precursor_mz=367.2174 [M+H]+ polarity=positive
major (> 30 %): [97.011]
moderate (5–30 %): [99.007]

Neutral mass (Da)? 366.2089. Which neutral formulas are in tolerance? C13H25F3N8O (-0.6 ppm), C16H35N2O3PS (-1.3 ppm), C18H36ClO3P (+2.9 ppm), C18H30N4O2S (+3.2 ppm), C21H32FO2P (-6.2 ppm); 38 CHNOPSFCl formulas within 10 ppm. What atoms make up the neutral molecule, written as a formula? C18H30N4O2S. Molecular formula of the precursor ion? C18H31N4O2S+. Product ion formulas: 97.011 C5H5S+. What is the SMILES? CCNC(=O)CN(CC)C(=O)NCC1CCCN(Cc2cccs2)C1. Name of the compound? N-ethyl-2-{ethyl[({1-[(thiophen-2-yl)methyl]piperidin-3-yl}methyl)carbamoyl]amino}acetamide. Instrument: Bruker timsTOF Pro 2. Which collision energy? 60 eV. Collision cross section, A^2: 183.9.
